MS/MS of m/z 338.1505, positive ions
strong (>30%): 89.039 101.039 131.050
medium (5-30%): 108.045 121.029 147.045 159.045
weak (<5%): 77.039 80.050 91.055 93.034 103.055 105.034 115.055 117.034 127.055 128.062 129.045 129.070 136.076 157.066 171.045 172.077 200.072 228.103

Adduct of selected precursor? [M+H]+. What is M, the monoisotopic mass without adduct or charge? 337.1426. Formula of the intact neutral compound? C19H19N3O3. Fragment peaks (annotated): 147.045 C9H7O2+; 131.050 C9H7O+; 101.039 C8H5+. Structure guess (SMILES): C1CCN(C(=O)c2cc(=O)c3ccccc3o2)CC1n1cc(C)cn1. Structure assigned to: 2-[3-(4-methyl-1H-pyrazol-1-yl)piperidine-1-carbonyl]-4H-chromen-4-one. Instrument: Bruker timsTOF Pro 2. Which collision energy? 60 eV. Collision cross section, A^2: 181.1.
